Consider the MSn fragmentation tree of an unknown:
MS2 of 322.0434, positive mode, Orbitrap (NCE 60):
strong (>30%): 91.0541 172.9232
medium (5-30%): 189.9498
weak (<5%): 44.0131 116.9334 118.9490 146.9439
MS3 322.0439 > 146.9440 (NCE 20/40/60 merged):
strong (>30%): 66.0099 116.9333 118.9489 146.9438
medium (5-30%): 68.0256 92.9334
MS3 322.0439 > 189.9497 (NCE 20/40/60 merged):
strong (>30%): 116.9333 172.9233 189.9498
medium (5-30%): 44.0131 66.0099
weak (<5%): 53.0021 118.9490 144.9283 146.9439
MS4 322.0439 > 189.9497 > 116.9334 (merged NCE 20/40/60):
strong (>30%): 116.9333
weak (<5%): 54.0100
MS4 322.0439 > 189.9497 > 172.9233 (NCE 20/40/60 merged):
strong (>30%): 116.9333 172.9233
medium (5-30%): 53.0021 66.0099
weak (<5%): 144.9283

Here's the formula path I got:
C15H17BrNO2+ -(C11H13NO)-> C4H4BrO+
C15H17BrNO2+ -(C10H12)-> C5H5BrNO2+ -(C2H3NO2)-> C3H2Br+
C15H17BrNO2+ -(C10H12)-> C5H5BrNO2+ -(H3N)-> C5H2BrO2+
1. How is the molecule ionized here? [M+H]+
2. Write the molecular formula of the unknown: C15H16BrNO2
3. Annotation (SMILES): CC(CCc1ccccc1)NC(=O)c1ccc(Br)o1
4. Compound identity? 5-bromo-N-(4-phenylbutan-2-yl)furan-2-carboxamide
